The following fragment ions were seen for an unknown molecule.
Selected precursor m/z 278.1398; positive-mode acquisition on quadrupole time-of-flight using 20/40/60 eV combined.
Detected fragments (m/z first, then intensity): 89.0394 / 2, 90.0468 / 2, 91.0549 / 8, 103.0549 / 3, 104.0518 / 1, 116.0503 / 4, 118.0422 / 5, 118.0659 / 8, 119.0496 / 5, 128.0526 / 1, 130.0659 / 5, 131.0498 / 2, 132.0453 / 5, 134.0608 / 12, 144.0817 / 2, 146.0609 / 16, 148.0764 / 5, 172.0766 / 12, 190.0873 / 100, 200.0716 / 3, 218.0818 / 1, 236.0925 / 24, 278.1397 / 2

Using [M+H]+, the arithmetic 278.1398 - 1.0073 gives 277.1325 Da for M.
Within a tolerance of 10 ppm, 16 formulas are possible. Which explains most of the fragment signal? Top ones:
C15H19NO4 +4.0 ppm, 98%
C9H20N5O3P +7.7 ppm, 70%
C8H16FN7O3 +9.6 ppm, 71%
Most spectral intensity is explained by C15H19NO4; it sits at +4.0 ppm with RDBE 7.
Identify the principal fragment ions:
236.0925 C12H14NO4+, loss of propene (C3H6)
190.0873 C11H12NO2+, loss of C4H8O2
172.0766 C11H10NO+, loss of C4H10O3
148.0764 C9H10NO+, loss of C6H10O3
146.0609 C9H8NO+, loss of C6H12O3
134.0608 C8H8NO+, loss of C7H12O3
119.0496 C8H7O+, loss of C7H13NO3
118.0659 C8H8N+, loss of C7H12O4
91.0549 C7H7+, loss of C8H13NO4; benzyl/tropylium
Bond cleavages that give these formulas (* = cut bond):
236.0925 *OC(=O)C(C)(O)CN1Cc2ccccc2C1=O
190.0873 *C(C)(O)CN1Cc2ccccc2C1=O
172.0766 *C(*)(C)CN1Cc2ccccc2C1=O
148.0764 *CN1Cc2ccccc2C1=O
Note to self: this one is CC(C)OC(=O)C(C)(O)CN1Cc2ccccc2C1=O, C15H19NO4.
